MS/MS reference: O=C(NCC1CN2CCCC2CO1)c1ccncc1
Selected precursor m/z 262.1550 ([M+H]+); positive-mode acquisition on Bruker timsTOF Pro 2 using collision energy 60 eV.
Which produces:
mass/charge	Height
70.0651	6
78.0338	100
80.0496	17
81.0577	8
82.0649	5
84.0810	16
94.0650	10
96.0814	18
98.0963	6
105.0444	4
106.0293	53
106.0653	4
107.0736	4
108.0448	4
109.0885	4
112.1129	9
114.0914	6
119.0607	4
138.0914	4
140.1078	12
